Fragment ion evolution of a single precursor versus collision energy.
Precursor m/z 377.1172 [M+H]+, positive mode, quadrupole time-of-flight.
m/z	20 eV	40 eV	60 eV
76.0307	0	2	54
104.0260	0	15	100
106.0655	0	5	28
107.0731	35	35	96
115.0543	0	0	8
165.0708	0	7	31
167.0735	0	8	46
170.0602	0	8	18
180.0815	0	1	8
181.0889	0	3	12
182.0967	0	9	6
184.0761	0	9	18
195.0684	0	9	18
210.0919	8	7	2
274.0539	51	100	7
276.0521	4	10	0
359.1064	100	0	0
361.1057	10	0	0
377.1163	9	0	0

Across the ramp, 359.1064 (C18H19N2O4S+) is the base peak at the low end and 104.0260 (C7H4O+) at the high end.
1. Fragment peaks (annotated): 359.1064 C18H19N2O4S+, 274.0539 C14H12NO3S+, 170.0602 C11H8NO+, 107.0731 C7H9N+, 106.0655 C7H8N+, 104.0260 C7H4O+, 76.0307 C6H4+
2. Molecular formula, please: C18H20N2O5S
3. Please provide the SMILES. Cc1cccc(NS(=O)(=O)c2cccc(C(=O)NCC(C)C(=O)O)c2)c1
4. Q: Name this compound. 2-methyl-3-({3-[(3-methylphenyl)sulfamoyl]phenyl}formamido)propanoic acid
